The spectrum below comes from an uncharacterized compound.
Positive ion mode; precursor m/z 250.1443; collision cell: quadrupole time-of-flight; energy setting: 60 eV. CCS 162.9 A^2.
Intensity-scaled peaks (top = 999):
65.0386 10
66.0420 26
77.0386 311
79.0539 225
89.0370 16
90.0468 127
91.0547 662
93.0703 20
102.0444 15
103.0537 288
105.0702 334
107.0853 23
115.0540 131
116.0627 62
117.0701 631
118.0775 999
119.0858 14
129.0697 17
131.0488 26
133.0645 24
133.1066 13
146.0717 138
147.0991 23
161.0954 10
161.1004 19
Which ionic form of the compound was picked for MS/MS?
[M+H]+
What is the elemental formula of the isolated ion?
C14H20NO3+
Assigned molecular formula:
C14H19NO3
Compound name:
2-[(4-tert-butylphenyl)formamido]propanoic acid
Top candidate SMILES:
CC(NC(=O)c1ccc(C(C)(C)C)cc1)C(=O)O
